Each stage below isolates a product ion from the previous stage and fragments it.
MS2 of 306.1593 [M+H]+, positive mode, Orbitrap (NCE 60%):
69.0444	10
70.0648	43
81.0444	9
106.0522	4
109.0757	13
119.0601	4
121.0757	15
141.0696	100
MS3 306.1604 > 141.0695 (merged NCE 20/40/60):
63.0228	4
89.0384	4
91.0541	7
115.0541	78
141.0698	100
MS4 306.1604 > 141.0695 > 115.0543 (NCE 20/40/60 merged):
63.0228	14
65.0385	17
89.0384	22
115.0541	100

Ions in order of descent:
C19H20N3O+ -(C8H11N3O)-> C11H9+ -(C2H2)-> C9H7+
{"formula": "C19H19N3O", "smiles": "O=C(Cc1cccc2ccccc12)N1CC(Cn2ccnc2)C1"}
